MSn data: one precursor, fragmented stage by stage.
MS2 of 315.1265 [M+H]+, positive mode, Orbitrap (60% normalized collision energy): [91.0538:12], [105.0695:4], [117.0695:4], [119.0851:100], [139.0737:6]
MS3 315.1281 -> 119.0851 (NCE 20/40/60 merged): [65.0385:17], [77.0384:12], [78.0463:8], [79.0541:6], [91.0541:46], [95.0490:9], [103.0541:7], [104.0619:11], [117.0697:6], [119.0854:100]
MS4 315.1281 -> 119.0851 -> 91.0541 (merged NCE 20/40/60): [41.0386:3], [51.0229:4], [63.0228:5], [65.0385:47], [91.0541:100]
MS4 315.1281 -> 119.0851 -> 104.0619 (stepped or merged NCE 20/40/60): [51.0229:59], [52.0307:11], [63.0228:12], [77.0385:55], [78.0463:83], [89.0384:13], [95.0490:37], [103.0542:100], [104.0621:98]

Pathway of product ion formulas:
C16H19N4OS+ -(C7H8N4OS)-> C9H11+ -(C2H4)-> C7H7+
C16H19N4OS+ -(C7H8N4OS)-> C9H11+ -(CH3)-> C8H8+
Q: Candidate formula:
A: C16H18N4OS
Q: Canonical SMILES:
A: Cc1ccc(C)c(CSc2n[nH]c3nc(=O)c(C)c(C)n23)c1
